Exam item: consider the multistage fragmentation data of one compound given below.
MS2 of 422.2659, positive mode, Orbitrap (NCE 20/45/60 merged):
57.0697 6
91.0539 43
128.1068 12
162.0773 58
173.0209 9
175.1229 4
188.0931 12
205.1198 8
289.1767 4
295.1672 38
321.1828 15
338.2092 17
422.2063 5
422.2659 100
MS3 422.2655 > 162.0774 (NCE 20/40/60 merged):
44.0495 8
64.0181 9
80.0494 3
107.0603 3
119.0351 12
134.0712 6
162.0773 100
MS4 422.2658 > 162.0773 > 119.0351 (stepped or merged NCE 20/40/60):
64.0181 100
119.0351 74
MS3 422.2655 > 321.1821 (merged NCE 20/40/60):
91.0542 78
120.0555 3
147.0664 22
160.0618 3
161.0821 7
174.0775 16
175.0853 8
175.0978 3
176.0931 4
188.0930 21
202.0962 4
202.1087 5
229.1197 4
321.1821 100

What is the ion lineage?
C23H32N7O+ -(C16H24N2O)-> C7H8N5+ -(C2H5N)-> C5H3N4+
C23H32N7O+ -(C5H11NO)-> C18H21N6+
adduct: [M+H]+
formula: C23H31N7O
smiles: C(C(=O)NCCn1ncc2c(N3CCN(Cc4ccccc4)CC3)ncnc21)C(C)C
